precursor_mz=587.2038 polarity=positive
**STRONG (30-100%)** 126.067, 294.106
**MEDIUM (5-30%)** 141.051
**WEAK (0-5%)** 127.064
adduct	[2M+H]+
neutral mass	293.0976
formula	C14H13F2N3O2
smiles	Cc1cc(NC(=O)CCc2cc(F)ccc2F)nc(=O)[nH]1
instrument	Bruker timsTOF Pro 2
collision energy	stepped 20/40/60 eV
ccs	278.0
